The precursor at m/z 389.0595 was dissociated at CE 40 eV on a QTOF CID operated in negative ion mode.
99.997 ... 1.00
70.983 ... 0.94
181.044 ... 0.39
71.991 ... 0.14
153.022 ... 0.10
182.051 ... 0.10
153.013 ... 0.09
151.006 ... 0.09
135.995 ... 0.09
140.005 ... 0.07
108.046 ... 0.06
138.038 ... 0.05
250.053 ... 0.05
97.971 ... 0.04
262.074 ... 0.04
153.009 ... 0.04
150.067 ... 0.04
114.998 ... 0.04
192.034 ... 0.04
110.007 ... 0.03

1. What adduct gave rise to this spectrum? [M-H]-
2. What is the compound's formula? C16H15ClN6O2S
3. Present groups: urea, benzene ring, piperidine, aryl chloride
4. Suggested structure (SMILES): c1nnsc1NC(=O)N1CCCC(c2nc(-c3ccc(Cl)cc3)no2)C1
5. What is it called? 3-[3-(4-chlorophenyl)-1,2,4-oxadiazol-5-yl]-N-(1,2,3-thiadiazol-5-yl)piperidine-1-carboxamide
